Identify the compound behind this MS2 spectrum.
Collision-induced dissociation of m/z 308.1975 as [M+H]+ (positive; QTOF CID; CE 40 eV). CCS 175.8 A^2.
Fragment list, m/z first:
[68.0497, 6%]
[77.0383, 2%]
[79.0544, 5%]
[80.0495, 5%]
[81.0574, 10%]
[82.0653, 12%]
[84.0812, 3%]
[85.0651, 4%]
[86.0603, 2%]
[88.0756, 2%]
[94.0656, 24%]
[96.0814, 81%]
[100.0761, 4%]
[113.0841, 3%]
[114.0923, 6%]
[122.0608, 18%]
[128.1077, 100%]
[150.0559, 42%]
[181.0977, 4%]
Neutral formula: C16H25N3O3. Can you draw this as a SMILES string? COc1cc(C(=O)N(C)CC2CC(OC)CN2C)cc(C)n1.
